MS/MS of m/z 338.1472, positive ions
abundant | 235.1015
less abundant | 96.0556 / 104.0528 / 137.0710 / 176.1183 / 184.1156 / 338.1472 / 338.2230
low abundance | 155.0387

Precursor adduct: [M+H]+
Formulas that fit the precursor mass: C15H23N5S2 (+1.3 ppm), C13H24ClN3O5 (-1.6 ppm), C14H25ClFN3OS (+2.5 ppm), C14H19F4N3O2 (-4.2 ppm); 21 CHNOPSFCl formulas within 5 ppm
Neutral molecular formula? C15H23N5S2
Ion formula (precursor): C15H24N5S2+
Rings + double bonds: 7
Structure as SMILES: Cc1cn2nc(NCC3(N4CCSCC4)CCCC3)sc2n1
Which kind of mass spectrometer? Orbitrap ID-X
Collision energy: 20% (normalized)
